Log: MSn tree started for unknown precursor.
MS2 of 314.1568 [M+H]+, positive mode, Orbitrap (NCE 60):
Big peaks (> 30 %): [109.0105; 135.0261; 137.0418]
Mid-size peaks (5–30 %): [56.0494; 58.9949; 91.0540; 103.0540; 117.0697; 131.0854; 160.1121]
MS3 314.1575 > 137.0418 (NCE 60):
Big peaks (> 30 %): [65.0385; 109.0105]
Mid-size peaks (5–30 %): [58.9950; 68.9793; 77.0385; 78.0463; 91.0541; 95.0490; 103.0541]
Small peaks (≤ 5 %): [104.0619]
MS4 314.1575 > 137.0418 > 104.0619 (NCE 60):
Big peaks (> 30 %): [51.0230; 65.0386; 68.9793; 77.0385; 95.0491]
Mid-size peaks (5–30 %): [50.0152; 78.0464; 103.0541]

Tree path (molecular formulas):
C19H24NOS+ -(C11H15NO)-> C8H9S+ -(HS)-> C8H8+
1. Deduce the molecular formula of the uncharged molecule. C19H23NOS
2. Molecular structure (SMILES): c1ccc(SCCOCCN2CCc3ccccc3C2)cc1
